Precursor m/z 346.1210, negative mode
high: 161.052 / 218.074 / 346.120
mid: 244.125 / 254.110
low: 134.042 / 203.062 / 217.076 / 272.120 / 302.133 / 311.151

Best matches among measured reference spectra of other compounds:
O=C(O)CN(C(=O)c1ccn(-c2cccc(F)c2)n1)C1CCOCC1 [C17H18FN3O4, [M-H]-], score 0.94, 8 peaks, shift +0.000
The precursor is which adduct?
[M-H]-
So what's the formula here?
C17H18FN3O4
What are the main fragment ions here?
302.133 C16H17FN3O2-; 254.110 C15H13FN3-; 244.125 C14H15FN3-; 218.074 C11H9FN3O-; 161.052 C9H6FN2-
Structure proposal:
O=C(O)CN(C(=O)c1ccn(-c2ccc(F)cc2)n1)C1CCOCC1
Instrument:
Bruker timsTOF Pro 2
Which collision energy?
20 eV
Collision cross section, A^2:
195.1
